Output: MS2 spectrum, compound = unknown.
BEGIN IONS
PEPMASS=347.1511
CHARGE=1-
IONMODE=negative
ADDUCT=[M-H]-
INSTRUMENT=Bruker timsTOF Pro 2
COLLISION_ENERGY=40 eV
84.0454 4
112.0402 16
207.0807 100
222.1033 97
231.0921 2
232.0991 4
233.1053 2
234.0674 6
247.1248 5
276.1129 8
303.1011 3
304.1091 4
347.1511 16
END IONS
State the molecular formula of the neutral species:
C20H20N4O2
Elucidated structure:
CN1CC(C(=O)Nc2ccc(-c3nc4ccccc4n3C)cc2)CC1=O
